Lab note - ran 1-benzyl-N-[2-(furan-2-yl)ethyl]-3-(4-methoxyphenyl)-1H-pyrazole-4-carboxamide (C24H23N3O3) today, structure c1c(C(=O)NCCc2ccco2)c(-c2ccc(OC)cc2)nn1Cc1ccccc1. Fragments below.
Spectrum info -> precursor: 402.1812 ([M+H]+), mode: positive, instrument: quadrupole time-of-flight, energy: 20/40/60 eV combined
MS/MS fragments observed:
91.055   100%, 291.114   57%, 402.182   31%, 308.140   23%, 201.066   22%,
265.134   19%, 95.050   11%, 185.097   6%, 218.093   5%, 187.087   2%
Collision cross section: 200.8
